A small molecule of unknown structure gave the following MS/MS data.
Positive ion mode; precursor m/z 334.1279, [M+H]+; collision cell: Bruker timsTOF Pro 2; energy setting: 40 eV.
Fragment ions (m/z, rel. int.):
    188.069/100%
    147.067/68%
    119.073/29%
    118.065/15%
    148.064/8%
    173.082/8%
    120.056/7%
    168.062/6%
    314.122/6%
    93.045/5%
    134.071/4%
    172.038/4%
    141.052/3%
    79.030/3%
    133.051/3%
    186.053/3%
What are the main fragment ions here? 314.122 C16H14F2N5+, 188.069 C9H9F3N+, 173.082 C9H9N4+, 168.062 C9H8F2N+, 147.067 C7H7N4+, 134.071 C7H8N3+, 120.056 C6H6N3+, 118.065 C8H8N+. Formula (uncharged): C16H14F3N5. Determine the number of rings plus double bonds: 11. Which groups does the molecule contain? aniline nitrogen, nitrile, benzene ring, piperazine, trifluoromethyl. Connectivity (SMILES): N#Cc1nccnc1N1CCN(c2ccc(C(F)(F)F)cc2)CC1.
